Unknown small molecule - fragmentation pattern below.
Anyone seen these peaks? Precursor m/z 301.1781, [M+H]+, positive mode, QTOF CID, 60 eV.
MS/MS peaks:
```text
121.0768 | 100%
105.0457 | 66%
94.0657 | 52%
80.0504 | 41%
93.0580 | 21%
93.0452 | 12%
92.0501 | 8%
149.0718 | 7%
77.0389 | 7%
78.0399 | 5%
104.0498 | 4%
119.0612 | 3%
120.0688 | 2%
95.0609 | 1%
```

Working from [M+H]+: M = 301.1781 - 1.0073 = 300.1708 Da.
Formula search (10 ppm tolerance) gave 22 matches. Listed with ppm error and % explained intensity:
C12H21FN6O2 -0.6 ppm, 98%
C13H25N4O2P -2.3 ppm, 98%
C15H20N6O +3.2 ppm, 98%
C12H24N6OS -8.0 ppm, 98%
Result: C15H20N6O (+3.2 ppm, RDBE 9). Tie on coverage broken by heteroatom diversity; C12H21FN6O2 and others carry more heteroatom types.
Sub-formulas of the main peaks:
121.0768 C7H9N2+, loss of C8H12N4O
105.0457 C6H5N2+, loss of C9H16N4O
93.0580 C6H7N+, loss of C9H14N5O
93.0452 C5H5N2+, loss of C10H16N4O
92.0501 C6H6N+, loss of C9H15N5O
Candidate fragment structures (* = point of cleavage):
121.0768 *c1cnn(C)c1C1CC1
105.0457 *c1cnn(*)c1C1CC1
Assigned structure C1CC1n1c(C)nnc1CNC(=O)c1cnn(C)c1C1CC1; molecular formula C15H20N6O.
